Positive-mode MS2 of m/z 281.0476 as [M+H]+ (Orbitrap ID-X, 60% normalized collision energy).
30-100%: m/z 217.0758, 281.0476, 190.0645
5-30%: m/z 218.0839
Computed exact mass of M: 280.0403
Candidate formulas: C11H14F2O2S2 (0.0 ppm), C16H9ClN2O (-0.1 ppm), C8H11Cl2FN6 (-1.1 ppm), C6H15ClFN2O5P (+4.3 ppm); 25 CHNOPSFCl formulas within 5 ppm
Determine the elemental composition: C16H9ClN2O
Present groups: phenol, benzene ring, aryl chloride
Compound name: 6-chlorobenzo[a]phenazin-5-ol
Resolved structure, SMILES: Oc1c(Cl)c2nc3ccccc3nc2c2ccccc12
